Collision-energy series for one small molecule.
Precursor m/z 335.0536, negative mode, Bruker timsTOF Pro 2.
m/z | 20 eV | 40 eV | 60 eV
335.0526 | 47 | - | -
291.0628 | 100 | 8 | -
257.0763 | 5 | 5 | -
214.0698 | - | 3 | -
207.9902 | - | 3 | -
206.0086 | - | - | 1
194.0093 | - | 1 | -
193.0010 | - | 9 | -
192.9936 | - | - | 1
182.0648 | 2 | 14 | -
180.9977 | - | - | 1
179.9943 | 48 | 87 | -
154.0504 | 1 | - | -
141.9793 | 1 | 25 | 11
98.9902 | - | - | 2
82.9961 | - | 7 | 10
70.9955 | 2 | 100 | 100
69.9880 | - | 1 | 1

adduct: [M-H]-
fragments: 291.0628 C14H15N2OS2-; 179.9943 C8H6NS2-
formula: C15H16N2O3S2
smiles: Cc1nc(-c2cccs2)sc1C(=O)N1CCCCC1C(=O)O
name: 1-[4-methyl-2-(thiophen-2-yl)-1,3-thiazole-5-carbonyl]piperidine-2-carboxylic acid
